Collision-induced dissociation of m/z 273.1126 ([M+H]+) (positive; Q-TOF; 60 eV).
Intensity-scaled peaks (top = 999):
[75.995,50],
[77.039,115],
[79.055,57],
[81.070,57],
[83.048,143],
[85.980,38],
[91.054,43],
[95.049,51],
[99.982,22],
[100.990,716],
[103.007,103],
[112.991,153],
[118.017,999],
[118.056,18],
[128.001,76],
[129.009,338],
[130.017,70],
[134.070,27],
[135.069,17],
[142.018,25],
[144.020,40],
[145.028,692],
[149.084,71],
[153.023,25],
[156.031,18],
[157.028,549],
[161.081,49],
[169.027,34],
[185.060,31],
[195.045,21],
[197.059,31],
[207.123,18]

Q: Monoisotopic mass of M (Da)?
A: 272.1040
Q: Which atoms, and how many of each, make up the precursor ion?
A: C11H18ClN4O2+
Q: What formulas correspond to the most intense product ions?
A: 130.017 C4H5ClN3+; 128.001 C4H3ClN3+; 112.991 C4H2ClN2+; 95.049 C6H7O+; 83.048 C5H7O+; 81.070 C6H9+; 79.055 C6H7+; 77.039 C6H5+
Q: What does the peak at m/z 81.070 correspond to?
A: C6H9+
Q: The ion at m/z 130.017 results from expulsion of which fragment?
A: C7H13NO2
Q: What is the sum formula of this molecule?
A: C11H17ClN4O2
Q: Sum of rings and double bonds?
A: 5
Q: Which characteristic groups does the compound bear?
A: alcohol; aniline nitrogen; pyrimidine; aryl chloride
Q: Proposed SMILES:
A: Nc1ncnc(NCC(CO)C2CCOC2)c1Cl
